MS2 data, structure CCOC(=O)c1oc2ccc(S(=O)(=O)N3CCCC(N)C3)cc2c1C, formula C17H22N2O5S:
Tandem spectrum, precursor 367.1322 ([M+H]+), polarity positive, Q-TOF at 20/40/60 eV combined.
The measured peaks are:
mass/charge I(rel)
367.134 0.22
350.108 1.00
296.060 0.11
267.033 0.33
231.078 0.65
221.082 0.03
219.066 0.02
203.065 0.41
175.040 0.19
174.032 0.11
159.046 0.04
147.045 0.07
145.029 0.02
131.050 0.07
129.035 0.03
119.050 0.04
103.055 0.06
91.055 0.06
77.040 0.02
CCS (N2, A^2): 197.2
